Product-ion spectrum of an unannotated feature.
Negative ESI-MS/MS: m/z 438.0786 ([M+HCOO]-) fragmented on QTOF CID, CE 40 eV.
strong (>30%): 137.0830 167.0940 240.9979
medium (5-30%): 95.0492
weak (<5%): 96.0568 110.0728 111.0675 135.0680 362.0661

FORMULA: C16H20BrN5O2
SMILES: Cc1cc(CNC(=O)NCc2nnc3n2CCOCC3)ccc1Br
